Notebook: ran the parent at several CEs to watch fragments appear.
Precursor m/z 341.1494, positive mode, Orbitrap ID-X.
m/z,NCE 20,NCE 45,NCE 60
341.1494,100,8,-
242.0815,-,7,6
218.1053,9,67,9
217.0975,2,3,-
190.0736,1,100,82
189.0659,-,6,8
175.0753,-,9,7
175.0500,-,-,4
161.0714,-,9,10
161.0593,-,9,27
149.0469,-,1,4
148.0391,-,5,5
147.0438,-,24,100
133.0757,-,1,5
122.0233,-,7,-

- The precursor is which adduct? [M+H]+
- Which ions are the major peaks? 218.1053 C12H14N2O2+, 190.0736 C10H10N2O2+, 161.0714 C9H9N2O+
- Formula: C19H20N2O4
- Connectivity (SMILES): CCOc1ccc(-c2n[nH]c(C)c2Oc2cccc(OC)c2)c(O)c1
